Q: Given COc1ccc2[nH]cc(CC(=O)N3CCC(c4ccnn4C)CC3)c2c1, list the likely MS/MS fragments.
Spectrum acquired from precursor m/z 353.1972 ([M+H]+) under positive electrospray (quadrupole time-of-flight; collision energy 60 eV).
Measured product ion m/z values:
moz = { 84.082, 89.040, 90.047, 95.061, 109.077, 117.058, 121.077, 133.066, 145.053, 160.077, 166.135 };
I = { 7, 3, 4, 6, 3, 49, 4, 2, 87, 100, 5 };
